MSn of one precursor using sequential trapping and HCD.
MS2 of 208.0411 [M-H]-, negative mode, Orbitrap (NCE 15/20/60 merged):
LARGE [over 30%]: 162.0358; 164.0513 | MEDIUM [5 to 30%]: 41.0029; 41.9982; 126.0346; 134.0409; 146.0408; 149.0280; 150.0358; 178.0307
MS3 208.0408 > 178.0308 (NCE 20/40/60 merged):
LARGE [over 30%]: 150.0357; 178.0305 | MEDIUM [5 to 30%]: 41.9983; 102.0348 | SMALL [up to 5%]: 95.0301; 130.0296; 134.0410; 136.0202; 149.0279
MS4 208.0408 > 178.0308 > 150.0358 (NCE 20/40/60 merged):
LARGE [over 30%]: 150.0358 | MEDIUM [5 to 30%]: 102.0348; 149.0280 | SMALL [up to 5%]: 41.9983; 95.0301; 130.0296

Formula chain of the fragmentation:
C10H7FNO3- -(CH2O)-> C9H5FNO2- -(CO)-> C8H5FNO-
Q: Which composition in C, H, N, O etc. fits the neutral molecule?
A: C10H8FNO3
Q: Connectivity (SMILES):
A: O=C1CC(C(=O)O)c2ccc(F)cc2N1
